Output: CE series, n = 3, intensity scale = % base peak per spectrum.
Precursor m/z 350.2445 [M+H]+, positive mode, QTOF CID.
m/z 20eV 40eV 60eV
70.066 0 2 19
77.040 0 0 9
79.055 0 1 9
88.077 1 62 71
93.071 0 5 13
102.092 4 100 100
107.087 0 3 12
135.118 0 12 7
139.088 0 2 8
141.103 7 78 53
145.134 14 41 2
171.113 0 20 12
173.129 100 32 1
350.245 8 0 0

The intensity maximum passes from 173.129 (C8H17N2O2+) at low energy to 102.092 (C5H12NO+) at high energy.
Q: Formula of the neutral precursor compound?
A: C19H31N3O3
Q: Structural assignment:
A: COCCN1CCCN(C(=O)NC2CC3CC2C2CCCC32)CC1=O
